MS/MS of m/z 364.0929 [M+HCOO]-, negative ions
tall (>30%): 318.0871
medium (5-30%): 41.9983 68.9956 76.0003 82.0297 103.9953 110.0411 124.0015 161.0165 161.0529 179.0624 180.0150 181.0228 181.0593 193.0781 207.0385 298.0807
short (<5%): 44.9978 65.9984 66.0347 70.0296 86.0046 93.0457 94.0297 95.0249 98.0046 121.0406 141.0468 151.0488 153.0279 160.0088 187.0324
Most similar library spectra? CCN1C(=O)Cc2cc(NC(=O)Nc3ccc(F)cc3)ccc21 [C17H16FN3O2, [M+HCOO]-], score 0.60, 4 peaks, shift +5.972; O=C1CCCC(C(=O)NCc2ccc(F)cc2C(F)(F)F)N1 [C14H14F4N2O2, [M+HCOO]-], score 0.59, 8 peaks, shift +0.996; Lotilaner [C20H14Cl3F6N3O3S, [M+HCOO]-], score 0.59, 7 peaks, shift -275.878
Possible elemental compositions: C12H14N7O2P (+0.1 ppm), C13H14ClN7O (-0.4 ppm), C13H13F4N3O2 (+1.0 ppm), C16H15F2N3S (-2.4 ppm); 33 CHNOPSFCl formulas within 5 ppm
Composition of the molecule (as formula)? C13H13F4N3O2
Precursor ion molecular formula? C14H14F4N3O4-
Main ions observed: 318.0871 C13H12F4N3O2-; 193.0781 C10H10FN2O-; 161.0529 C6H7F2N2O-
Proposed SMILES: O=C(CN1CCN(c2ccc(F)cc2)C1=O)NCC(F)(F)F
Instrument: Orbitrap ID-X, MSn scans merged into one pseudo-MS2
Which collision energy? stepped or merged NCE 15/20/40/60
